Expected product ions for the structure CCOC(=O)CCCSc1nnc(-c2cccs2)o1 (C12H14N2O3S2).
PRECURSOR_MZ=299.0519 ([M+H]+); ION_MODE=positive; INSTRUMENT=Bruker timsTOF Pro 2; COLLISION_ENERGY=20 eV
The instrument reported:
# large [>30%]
87.0446	115.0763
# medium [5-30%]
225.0157
# small [<5%]
299.0516
CCS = 166.3
